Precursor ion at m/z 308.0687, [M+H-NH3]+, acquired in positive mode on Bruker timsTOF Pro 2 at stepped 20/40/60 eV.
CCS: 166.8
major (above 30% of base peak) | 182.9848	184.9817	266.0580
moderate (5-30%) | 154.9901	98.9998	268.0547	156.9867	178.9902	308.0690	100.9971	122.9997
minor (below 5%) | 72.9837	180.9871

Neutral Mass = 324.0877
Precursor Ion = C15H15ClNO4+
Formula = C15H17ClN2O4
Rdbe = 8
Groups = amide, benzene ring, piperidine, aryl chloride
Smiles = NC(=O)CC1CCCCN1C(=O)c1cc(Cl)c2c(c1)OCO2
